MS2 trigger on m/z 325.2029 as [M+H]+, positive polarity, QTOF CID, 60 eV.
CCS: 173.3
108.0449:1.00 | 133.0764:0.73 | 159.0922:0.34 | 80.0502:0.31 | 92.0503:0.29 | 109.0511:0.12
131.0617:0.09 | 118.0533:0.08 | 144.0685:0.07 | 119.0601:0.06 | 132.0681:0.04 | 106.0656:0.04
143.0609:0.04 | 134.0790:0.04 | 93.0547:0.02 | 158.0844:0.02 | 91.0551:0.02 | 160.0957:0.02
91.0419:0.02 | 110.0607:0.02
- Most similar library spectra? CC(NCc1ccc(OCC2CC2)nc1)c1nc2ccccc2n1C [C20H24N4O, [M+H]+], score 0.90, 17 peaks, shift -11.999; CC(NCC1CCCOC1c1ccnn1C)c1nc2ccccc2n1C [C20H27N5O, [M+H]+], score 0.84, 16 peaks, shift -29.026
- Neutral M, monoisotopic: 324.1950
- Formula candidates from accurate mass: C19H24N4O (+1.9 ppm), C17H29N2O2P (-3.2 ppm), C14H24F4N4 (+5.9 ppm), C12H21FN10 (+6.6 ppm); 24 CHNOPSFCl formulas within 10 ppm
- Write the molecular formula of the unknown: C19H24N4O
- What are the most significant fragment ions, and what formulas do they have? 159.0922 C10H11N2+; 144.0685 C9H8N2+; 133.0764 C8H9N2+; 131.0617 C8H7N2+; 118.0533 C7H6N2+; 108.0449 C6H6NO+; 92.0503 C6H6N+; 80.0502 C5H6N+
- Index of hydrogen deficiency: 10
- Putative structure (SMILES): CC(C)Oc1ccc(CNC(C)c2nc3ccccc3n2C)cn1
